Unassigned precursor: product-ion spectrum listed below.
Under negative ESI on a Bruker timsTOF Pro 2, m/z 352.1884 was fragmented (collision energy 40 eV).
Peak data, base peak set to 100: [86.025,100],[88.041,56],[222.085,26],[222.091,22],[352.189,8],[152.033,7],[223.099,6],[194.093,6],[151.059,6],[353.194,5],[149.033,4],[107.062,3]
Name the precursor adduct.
[M-H]-
Top-ranked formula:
C17H27N3O5
Canonical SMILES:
CCC(CC)c1cc(C(=O)N2CCOC(CN(C)CC(=O)O)C2)on1
